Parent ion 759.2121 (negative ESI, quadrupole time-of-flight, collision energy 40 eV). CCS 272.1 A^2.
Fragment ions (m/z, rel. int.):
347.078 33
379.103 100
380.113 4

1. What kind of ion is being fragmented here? [2M-H]-
2. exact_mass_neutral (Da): 380.1096
3. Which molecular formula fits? C17H15F3N4O3
4. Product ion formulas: 379.103 C17H14F3N4O3-
